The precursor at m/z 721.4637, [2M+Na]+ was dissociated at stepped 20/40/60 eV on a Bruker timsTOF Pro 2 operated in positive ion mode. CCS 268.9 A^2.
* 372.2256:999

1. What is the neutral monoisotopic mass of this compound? 349.2365
2. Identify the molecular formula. C19H31N3O3
3. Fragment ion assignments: 372.2256 C19H31N3NaO3+
4. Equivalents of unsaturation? 6
